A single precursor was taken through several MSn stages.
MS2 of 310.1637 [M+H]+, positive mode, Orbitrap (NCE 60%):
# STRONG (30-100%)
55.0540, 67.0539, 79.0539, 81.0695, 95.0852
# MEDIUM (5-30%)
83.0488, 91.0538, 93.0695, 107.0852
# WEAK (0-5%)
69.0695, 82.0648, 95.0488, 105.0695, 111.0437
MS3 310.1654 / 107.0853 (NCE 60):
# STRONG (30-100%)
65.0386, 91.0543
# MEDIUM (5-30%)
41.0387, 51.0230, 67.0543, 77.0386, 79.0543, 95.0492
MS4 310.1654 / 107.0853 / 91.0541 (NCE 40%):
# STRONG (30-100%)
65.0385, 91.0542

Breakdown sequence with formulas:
C16H24NO5+, minus C8H13NO5 gives C8H11+, minus CH4 gives C7H7+
formula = C16H23NO5
smiles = O=C(O)C12COCC1CN(C(=O)C1(C3CC3)CCOCC1)C2
name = rac-(3aR,6aR)-5-(4-cyclopropyloxane-4-carbonyl)-hexahydro-1H-furo[3,4-c]pyrrole-3a-carboxylic acid
